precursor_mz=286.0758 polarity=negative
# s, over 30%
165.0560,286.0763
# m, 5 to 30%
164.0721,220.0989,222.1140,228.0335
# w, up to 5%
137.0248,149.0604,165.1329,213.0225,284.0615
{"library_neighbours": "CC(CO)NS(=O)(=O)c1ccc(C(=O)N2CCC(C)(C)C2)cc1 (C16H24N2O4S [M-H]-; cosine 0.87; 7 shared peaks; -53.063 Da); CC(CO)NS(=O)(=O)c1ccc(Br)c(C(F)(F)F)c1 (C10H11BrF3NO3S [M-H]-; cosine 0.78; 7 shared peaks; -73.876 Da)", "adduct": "[M-H]-", "neutral_mass": "287.0827", "formula": "C12H17NO5S", "precursor_ion": "C12H16NO5S-", "fragments": "228.0335 C9H10NO4S-", "smiles": "CCOC(=O)c1ccc(S(=O)(=O)NC(C)CO)cc1", "instrument": "Bruker timsTOF Pro 2", "collision_energy": "20 eV", "ccs": "167.9"}
